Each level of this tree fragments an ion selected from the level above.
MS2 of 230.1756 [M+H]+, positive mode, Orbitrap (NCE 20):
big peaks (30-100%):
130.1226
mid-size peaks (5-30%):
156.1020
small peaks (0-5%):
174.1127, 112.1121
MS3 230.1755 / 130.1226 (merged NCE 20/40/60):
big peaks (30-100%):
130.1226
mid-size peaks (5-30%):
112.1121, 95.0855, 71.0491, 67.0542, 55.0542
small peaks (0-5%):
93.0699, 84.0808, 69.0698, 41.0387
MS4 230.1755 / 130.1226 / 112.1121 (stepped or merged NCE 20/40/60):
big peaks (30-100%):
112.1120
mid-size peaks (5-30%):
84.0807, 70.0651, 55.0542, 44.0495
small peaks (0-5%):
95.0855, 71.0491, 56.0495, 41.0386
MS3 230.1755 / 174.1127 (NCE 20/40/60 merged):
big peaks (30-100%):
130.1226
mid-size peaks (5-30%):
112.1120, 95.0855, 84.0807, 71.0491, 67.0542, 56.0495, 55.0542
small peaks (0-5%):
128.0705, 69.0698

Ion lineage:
C12H24NO3+, minus C5H8O2 gives C7H16NO+, minus H2O gives C7H14N+
C12H24NO3+, minus C4H8 gives C8H16NO3+
{"formula": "C12H23NO3", "class": "Organoheterocyclic compounds > Piperidines > Piperidinecarboxylic acids and derivatives", "smiles": "CCC(C)OC(=O)N1CCCCC1CCO", "name": "Icaridin"}
